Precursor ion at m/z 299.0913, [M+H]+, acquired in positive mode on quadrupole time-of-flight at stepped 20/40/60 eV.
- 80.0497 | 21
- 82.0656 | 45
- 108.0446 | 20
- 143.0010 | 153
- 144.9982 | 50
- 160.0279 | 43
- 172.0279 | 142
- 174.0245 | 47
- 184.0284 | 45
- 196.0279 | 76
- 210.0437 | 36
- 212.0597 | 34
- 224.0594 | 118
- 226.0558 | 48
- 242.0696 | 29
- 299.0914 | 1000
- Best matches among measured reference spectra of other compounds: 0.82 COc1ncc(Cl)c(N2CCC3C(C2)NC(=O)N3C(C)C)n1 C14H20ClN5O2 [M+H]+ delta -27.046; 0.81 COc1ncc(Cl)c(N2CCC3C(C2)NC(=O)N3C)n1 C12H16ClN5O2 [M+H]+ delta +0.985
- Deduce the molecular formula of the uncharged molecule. C12H15ClN4O3
- Which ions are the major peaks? 224.0594 C10H11ClN3O+; 210.0437 C9H9ClN3O+; 196.0279 C8H7ClN3O+; 184.0284 C7H7ClN3O+; 172.0279 C6H7ClN3O+; 160.0279 C5H7ClN3O+; 143.0010 C5H4ClN2O+; 82.0656 C5H8N+
- Canonical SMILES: COc1ncc(Cl)c(N2CCC3OCC(=O)NC3C2)n1
